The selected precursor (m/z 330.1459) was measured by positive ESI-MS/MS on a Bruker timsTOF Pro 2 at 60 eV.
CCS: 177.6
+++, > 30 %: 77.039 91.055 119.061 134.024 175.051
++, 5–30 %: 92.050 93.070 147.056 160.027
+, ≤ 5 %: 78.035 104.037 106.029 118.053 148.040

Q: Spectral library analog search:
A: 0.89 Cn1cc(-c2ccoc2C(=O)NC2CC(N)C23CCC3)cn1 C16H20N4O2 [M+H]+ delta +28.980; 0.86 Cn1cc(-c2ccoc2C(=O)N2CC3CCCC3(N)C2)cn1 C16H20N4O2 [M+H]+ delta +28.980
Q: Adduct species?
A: [M+H]+
Q: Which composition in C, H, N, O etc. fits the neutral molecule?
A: C17H19N3O4
Q: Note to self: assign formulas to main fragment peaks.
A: 175.051 C9H7N2O2+, 160.027 C8H4N2O2+, 147.056 C8H7N2O+, 134.024 C7H4NO2+, 119.061 C7H7N2+, 93.070 C7H9+, 91.055 C7H7+, 77.039 C6H5+
Q: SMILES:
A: c1(C(=O)NC2CC3CC(C(=O)O)CC32)occc1-c1cnn(C)c1
